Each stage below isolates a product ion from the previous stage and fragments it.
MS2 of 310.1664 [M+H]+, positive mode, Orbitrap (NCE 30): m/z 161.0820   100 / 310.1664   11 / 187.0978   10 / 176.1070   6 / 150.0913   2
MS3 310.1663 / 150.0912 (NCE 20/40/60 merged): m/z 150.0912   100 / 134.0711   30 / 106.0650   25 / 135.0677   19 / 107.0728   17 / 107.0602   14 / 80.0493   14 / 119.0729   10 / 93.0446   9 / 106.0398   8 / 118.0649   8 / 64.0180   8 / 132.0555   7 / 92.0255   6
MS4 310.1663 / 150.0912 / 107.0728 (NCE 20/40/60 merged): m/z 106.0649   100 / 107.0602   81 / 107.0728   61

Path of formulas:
C17H20N5O+, minus C8H8N4 gives C9H12NO+, minus C2H3O gives C7H9N+
FORMULA: C17H19N5O
SMILES: COc1cccc(N2CCN(c3nccn4nccc34)CC2)c1
